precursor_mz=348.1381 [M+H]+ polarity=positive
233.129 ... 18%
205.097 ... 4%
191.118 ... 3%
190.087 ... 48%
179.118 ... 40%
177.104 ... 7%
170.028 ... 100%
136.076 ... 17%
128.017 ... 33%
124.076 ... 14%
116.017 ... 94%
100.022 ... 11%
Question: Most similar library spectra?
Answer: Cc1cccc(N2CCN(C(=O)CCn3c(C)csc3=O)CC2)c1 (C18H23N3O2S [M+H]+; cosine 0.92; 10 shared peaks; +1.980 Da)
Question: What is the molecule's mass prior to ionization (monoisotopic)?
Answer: 347.1304
Question: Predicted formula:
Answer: C17H21N3O3S
Question: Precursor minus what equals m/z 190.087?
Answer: C6H10N2OS
Question: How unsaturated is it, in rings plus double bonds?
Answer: 9
Question: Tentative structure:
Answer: Cc1csc(=O)n1CCC(=O)N1CCN(c2ccccc2O)CC1
Question: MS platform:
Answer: Bruker timsTOF Pro 2
Question: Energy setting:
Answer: 40 eV
Question: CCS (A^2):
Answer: 173.9
